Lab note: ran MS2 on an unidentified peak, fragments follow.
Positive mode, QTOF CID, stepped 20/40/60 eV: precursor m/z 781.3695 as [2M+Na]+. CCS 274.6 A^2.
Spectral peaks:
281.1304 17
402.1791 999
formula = C22H25N3O3
smiles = NC(=O)C1CCN(C(=O)CC(NC(=O)c2ccccc2)c2ccccc2)CC1
